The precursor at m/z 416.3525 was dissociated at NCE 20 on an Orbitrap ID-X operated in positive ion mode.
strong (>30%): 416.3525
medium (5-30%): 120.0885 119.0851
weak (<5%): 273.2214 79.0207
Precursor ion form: [M+H]+. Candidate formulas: C27H45NO2 (+0.5 ppm), C24H46FNO3 (-2.3 ppm), C22H46ClN5 (+2.5 ppm), C20H42FN7O (+4.2 ppm); 5 CHNOPSFCl formulas within 5 ppm. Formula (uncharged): C27H45NO2. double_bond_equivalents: 6. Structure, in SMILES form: CC1CCC2(NC1)OC1CC3C4CCC5CC(O)CCC5(C)C4CCC3(C)C1C2C. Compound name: Tomatidine. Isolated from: Solanum lycopersicum, Solanum pimpinellifolium, Solanum dulcamara, among others.
